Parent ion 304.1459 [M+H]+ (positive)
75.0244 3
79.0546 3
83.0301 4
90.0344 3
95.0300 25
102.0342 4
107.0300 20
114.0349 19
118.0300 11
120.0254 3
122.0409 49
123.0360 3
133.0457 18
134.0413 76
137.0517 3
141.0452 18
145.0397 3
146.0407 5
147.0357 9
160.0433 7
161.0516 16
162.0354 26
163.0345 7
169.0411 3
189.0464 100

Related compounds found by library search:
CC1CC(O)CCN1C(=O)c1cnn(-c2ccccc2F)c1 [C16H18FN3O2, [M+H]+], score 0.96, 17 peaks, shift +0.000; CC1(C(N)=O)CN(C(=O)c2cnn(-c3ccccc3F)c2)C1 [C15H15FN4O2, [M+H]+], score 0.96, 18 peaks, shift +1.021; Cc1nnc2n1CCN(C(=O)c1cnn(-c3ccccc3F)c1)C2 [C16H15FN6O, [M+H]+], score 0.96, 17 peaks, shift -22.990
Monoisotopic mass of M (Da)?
303.1383
Possible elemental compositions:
C17H22NO2P (-0.6 ppm), C16H18FN3O2 (+1.1 ppm), C14H23FNO3P (-4.4 ppm), C11H24F2NO4P (-8.2 ppm), C14H17F4N3 (+9.1 ppm); 28 CHNOPSFCl formulas within 10 ppm
What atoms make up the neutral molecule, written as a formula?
C16H18FN3O2
Which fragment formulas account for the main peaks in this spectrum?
189.0464 C10H6FN2O+; 161.0516 C9H6FN2+; 160.0433 C9H5FN2+; 141.0452 C9H5N2+; 95.0300 C6H4F+
Annotated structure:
c1(C(=O)N2CCC(O)C2(C)C)cnn(-c2ccccc2F)c1
Instrument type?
Bruker timsTOF Pro 2
Collision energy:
60 eV
Collision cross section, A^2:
172.5
